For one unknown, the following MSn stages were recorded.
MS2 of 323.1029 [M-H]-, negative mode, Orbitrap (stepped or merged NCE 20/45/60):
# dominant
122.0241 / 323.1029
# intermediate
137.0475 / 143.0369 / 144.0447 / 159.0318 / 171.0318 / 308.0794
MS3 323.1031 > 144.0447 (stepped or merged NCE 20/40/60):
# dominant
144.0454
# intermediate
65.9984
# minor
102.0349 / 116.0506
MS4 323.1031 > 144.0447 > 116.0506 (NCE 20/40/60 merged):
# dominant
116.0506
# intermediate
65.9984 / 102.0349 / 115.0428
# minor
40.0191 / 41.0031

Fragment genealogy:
C18H15N2O4- -(C9H9NO3)-> C9H6NO- -(CO)-> C8H6N-
1. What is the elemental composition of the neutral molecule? C18H16N2O4
2. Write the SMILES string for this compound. COc1ccc(NC(=O)c2c[nH]c3ccccc3c2=O)c(OC)c1
